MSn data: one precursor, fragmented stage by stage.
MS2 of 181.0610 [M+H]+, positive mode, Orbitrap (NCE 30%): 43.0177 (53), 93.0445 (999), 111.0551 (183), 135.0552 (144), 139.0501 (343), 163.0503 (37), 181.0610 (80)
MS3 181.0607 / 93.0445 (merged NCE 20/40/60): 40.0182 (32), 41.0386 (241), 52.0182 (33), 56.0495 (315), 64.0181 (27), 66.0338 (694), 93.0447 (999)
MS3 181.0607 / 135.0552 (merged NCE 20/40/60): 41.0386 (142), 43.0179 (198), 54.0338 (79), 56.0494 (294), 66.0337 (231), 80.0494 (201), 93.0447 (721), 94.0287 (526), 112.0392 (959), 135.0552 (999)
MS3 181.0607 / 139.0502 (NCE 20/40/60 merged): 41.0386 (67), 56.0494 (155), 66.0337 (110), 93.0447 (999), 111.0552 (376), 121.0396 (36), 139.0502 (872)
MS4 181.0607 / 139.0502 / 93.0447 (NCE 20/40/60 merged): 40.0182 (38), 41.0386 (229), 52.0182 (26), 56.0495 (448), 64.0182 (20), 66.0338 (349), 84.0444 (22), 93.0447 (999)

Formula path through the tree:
C8H9N2O3+, minus C3H4O3 gives C5H5N2+
C8H9N2O3+, minus CH2O2 gives C7H7N2O+
C8H9N2O3+, minus C2H2O gives C6H7N2O2+, minus CH2O2 gives C5H5N2+
1. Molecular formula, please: C8H8N2O3
2. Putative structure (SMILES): CC(=O)Nc1cccc(C(=O)O)n1
3. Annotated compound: 6-Acetamidopicolinic acid
